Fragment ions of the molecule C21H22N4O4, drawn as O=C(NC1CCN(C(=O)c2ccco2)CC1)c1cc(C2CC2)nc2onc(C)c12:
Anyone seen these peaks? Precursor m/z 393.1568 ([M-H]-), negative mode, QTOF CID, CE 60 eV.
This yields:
Product m/z	abundance %	Ion
90.035	62	C6H4N-
102.035	29	C7H4N-
103.042	38
104.051	20	C7H6N-
131.037	19
132.046	100	C8H6NO-
133.053	48
146.061	16	C9H8NO-
